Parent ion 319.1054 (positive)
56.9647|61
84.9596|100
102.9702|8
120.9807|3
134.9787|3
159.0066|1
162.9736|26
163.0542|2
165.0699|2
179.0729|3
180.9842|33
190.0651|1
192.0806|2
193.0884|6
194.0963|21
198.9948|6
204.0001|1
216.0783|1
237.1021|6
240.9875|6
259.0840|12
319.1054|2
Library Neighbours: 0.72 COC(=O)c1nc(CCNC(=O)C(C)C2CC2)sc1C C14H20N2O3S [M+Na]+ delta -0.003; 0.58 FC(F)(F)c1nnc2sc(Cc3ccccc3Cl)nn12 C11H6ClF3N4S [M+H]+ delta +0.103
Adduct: [M+Na]+
Formula: C17H16N2O3
Fragments: 259.0840 C15H12N2NaO+, 237.1021 C15H13N2O+, 194.0963 C14H12N+
Smiles: CC(=O)OC1Cc2ccccc2N(C(N)=O)c2ccccc21
Name: Eslicarbazepine acetate
Instrument: Orbitrap ID-X, MSn scans merged into one pseudo-MS2
Collision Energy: NCE 20/30/40/60 merged
